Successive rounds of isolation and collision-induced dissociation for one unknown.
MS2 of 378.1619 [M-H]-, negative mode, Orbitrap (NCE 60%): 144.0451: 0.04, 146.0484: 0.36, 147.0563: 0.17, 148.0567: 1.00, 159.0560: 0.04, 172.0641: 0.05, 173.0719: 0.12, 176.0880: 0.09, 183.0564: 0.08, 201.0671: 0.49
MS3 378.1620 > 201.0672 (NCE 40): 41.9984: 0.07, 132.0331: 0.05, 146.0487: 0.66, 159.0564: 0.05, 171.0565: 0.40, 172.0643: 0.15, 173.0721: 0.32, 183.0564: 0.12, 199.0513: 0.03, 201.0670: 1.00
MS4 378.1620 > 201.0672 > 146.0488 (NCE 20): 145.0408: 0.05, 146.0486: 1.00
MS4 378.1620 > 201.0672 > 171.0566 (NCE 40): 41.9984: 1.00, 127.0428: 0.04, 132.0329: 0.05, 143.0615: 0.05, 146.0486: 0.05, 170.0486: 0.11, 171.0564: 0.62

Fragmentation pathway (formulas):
C22H21FN3O2- -(C11H12FN)-> C11H9N2O2- -(C3H3O)-> C8H6N2O-
C22H21FN3O2- -(C11H12FN)-> C11H9N2O2- -(CH2O)-> C10H7N2O-
{"formula": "C22H22FN3O2", "smiles": "O=C(CCCc1ccc2[nH]c(=O)[nH]c2c1)N1CC2(CCC2)c2c(F)cccc21"}
